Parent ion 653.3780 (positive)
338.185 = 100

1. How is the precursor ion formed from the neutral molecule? [2M+Na]+
2. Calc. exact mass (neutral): 315.1947
3. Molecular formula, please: C18H25N3O2
4. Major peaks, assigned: 338.185 C18H25N3NaO2+
5. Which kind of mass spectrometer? Bruker timsTOF Pro 2
6. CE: 40 eV
7. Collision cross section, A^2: 268.4
